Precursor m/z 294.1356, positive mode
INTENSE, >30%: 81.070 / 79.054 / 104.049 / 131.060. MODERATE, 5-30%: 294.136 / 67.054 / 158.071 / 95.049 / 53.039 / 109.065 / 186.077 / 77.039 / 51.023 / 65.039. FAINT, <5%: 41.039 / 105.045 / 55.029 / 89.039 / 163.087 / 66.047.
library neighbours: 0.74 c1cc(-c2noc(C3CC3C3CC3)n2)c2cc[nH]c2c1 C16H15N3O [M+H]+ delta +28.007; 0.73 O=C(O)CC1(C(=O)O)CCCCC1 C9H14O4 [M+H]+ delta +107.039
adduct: [M+H]+
candidate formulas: C8H17ClFN9 (+1.3 ppm), C16H15N5O (+2.3 ppm), C14H20N3O2P (-3.4 ppm), C12H23NO5S (-4.7 ppm); 13 CHNOPSFCl formulas within 5 ppm
formula: C16H15N5O
fragments: 131.060 C8H7N2+, 81.070 C6H9+, 79.054 C6H7+, 67.054 C5H7+, 53.039 C4H5+
smiles: c1ccc(-c2n[nH]nc2-c2noc(C3CC4(CC4)C3)n2)cc1
instrument: Orbitrap ID-X, MSn scans merged into one pseudo-MS2
collision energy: NCE 15/20/30/40/60 merged
